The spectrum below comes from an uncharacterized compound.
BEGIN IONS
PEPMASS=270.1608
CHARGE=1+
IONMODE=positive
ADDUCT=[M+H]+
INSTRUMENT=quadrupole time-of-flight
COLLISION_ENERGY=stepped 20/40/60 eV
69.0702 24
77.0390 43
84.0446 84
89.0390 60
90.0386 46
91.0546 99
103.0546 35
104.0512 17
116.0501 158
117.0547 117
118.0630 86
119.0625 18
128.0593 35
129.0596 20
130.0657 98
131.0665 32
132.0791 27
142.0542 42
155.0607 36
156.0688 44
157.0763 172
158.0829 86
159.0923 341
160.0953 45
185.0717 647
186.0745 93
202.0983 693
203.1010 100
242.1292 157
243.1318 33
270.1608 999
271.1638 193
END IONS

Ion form [M+H]+; neutral M computed as 270.1608 - 1.0073 = 269.1535.
Exam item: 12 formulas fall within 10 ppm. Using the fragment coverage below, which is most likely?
C8H21ClFN7 +1.6 ppm, 43%
C16H19N3O +2.6 ppm, 74%
C8H23N5O3S +5.1 ppm, 57%
m/z 159.0923 cannot arise from C8H23N5O3S, but from C16H19N3O it is readily C10H11N2+.
Fragment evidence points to C16H19N3O; deviation +2.6 ppm, 9 rings plus double bonds.
Peak-by-peak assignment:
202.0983 C11H12N3O+, loss of C5H8
185.0717 C11H9N2O+, loss of C5H11N
159.0923 C10H11N2+, loss of C6H9NO
157.0763 C10H9N2+, loss of C6H11NO
116.0501 C8H6N+, loss of C8H14N2O
Substructure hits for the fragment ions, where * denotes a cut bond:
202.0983 *NC(=O)c1ccc(-n2ccc(C)n2)cc1
185.0717 *C(=O)c1ccc(-n2ccc(C)n2)cc1
159.0923 *c1ccc(-n2ccc(C)n2)cc1
157.0763 *c1ccc(-n2ccc(C)n2)cc1
The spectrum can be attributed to 4-(3-methyl-1H-pyrazol-1-yl)-N-(1-methylcyclobutyl)benzamide, C16H19N3O, c1(-n2ccc(C)n2)ccc(C(=O)NC2(C)CCC2)cc1.
